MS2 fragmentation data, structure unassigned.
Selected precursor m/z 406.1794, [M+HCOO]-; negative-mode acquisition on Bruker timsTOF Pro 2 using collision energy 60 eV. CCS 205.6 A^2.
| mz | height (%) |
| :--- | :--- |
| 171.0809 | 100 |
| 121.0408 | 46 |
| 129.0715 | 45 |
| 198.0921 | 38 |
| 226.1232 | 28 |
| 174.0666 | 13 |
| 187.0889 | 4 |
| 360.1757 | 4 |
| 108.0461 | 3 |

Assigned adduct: [M+HCOO]-. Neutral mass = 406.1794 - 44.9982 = 361.1812 Da.
Taking C22H23N3O2 from the 57 candidates at 10 ppm (+6.0 ppm error, RDBE 13).
Given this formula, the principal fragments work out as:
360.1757 C22H22N3O2-, loss of formic acid from the adduct (CH2O2)
226.1232 C15H16NO-, loss of C8H8N2O3
198.0921 C13H12NO-, loss of C10H12N2O3
187.0889 C11H11N2O-, loss of C12H13NO3
174.0666 C9H8N3O-, loss of C14H16O3
171.0809 C12H11O-, loss of C11H13N3O3
129.0715 C10H9-, loss of C13H15N3O4
121.0408 C6H5N2O-, loss of C17H19NO3
108.0461 C6H6NO-, loss of C17H18N2O3
It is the C22H23N3O2 compound drawn as O=C(NC1CCN(C(=O)c2ccncc2)CC1)c1ccc2c(c1)CCC=C2.
